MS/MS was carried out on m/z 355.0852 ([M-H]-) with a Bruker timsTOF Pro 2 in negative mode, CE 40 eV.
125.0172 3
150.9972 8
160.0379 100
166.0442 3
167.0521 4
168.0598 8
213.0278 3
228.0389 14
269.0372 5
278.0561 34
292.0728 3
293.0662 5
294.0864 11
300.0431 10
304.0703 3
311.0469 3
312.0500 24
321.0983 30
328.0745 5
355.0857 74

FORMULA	C15H15F3N4OS
PRECURSOR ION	C15H14F3N4OS-
FRAGMENTS	328.0745 C14H13F3N3OS-, 311.0469 C14H10F3N2OS-, 300.0431 C12H9F3N3OS-, 278.0561 C13H10F2N3S-, 168.0598 C7H10N3S-, 160.0379 C7H5F3N-, 150.9972 C6H3N2OS-, 125.0172 C5H5N2S-
SMILES	C1CC(N)Cc2sc(NC(=O)c3cc(C(F)(F)F)cnc3C)nc21
